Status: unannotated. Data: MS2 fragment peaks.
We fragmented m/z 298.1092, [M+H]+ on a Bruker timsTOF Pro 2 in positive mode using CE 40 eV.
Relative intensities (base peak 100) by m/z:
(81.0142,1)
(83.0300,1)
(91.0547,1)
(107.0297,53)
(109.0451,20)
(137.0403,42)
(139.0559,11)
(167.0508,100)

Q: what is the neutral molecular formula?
C14H16FNO5
Structure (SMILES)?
COCc1cc(C(=O)N2CCOC(C(=O)O)C2)ccc1F
